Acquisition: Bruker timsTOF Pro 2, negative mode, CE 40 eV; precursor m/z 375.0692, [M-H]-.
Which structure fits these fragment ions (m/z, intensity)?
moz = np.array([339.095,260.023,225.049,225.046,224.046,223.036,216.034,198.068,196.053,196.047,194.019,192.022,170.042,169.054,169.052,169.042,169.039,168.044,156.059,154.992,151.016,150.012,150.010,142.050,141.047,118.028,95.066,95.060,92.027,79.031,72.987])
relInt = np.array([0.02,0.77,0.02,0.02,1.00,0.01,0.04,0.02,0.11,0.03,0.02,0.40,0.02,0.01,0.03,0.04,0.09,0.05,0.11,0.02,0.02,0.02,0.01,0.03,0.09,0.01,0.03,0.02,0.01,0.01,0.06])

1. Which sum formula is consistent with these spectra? C17H17ClN4O2S
2. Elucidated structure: CCCCc1nnc(NC(=O)c2c(-c3ccccc3Cl)noc2C)s1
3. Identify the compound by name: N-(5-butyl-1,3,4-thiadiazol-2-yl)-3-(2-chlorophenyl)-5-methyl-1,2-oxazole-4-carboxamide
